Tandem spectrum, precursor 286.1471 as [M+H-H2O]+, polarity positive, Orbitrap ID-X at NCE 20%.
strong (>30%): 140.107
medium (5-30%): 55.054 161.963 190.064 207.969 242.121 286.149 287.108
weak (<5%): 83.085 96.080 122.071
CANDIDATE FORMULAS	C14H25NO4S (-0.1 ppm), C17H22ClN3 (+0.5 ppm), C12H19F2N5O2 (-1.0 ppm), C14H23ClFN3O (-3.2 ppm), C15H21N5S (-4.5 ppm); 11 CHNOPSFCl formulas within 5 ppm
FORMULA	C14H25NO4S
FRAGMENTS	242.121 C12H20NO2S+; 140.107 C8H14NO+; 55.054 C4H7+
SMILES	O=C(O)CCC1CCCN(S(=O)(=O)CCC2CCC2)C1
